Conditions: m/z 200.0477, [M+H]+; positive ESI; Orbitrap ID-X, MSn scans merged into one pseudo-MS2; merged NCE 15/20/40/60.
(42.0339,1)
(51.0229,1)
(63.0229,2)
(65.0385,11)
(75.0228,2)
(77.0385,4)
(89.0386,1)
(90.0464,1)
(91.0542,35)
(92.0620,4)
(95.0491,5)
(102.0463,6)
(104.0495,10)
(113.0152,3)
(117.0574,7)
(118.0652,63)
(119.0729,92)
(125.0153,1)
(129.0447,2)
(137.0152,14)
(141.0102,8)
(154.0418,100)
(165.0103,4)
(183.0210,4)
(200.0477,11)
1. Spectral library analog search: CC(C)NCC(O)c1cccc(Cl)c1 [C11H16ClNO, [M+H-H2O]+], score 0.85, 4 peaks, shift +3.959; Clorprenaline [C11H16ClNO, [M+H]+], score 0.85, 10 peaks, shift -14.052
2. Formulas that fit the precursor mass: C9H10ClNO2 (+2.1 ppm), C5H11FNO4P (-2.8 ppm), C8H10NO3P (+3.0 ppm), C6H11ClFNO3 (-3.6 ppm)
3. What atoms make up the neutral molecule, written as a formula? C9H10ClNO2
4. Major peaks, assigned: 183.0210 C9H8ClO2+, 154.0418 C8H9ClN+, 137.0152 C8H6Cl+, 119.0729 C8H9N+, 118.0652 C8H8N+, 117.0574 C8H7N+, 102.0463 C8H6+, 91.0542 C7H7+
5. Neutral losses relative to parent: H3N (ammonia) to 183.0210, CH2O2 (formic acid (or H2O + CO)) to 154.0418
6. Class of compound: Amino acids, peptides, and analogues
7. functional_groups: carboxylic acid; primary amine; benzene ring; aryl chloride
8. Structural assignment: NC(Cc1ccc(Cl)cc1)C(=O)O
9. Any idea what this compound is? Fenclonine
